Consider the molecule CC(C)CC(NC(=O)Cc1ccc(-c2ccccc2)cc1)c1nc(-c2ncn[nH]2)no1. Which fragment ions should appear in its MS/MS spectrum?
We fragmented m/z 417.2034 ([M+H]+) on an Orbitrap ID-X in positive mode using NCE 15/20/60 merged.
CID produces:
mz:86.0963 int:100 "C5H12N+"
mz:223.1303 int:57 "C9H15N6O+"
mz:167.0856 int:41 "C13H11+"
mz:44.0494 int:6
mz:417.2029 int:5 "C23H25N6O2+"
mz:206.1038 int:3 "C9H12N5O+"
mz:138.0410 int:2 "C4H4N5O+"
